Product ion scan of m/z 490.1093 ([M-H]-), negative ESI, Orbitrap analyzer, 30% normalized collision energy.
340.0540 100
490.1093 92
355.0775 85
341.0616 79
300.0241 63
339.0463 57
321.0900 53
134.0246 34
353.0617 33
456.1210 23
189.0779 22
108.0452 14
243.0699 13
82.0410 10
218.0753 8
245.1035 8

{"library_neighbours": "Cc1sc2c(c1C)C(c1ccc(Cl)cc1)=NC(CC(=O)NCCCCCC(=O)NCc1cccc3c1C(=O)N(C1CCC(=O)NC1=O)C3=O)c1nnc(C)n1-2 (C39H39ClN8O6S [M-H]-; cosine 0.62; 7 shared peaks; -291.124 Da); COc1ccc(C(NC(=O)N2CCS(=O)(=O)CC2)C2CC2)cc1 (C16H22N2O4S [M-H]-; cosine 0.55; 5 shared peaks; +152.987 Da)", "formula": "C25H22ClN5O2S", "fragments": "355.0775 C18H16ClN4S-; 353.0617 C18H14ClN4S-; 134.0246 C7H4NO2-; 108.0452 C6H6NO-; 82.0410 C3H4N3-", "class": "Organoheterocyclic compounds / Thienodiazepines", "smiles": "Cc1sc2c(c1C)C(c1ccc(Cl)cc1)=NC(CC(=O)Nc1ccc(O)cc1)c1nnc(C)n1-2", "name": "birabresib"}
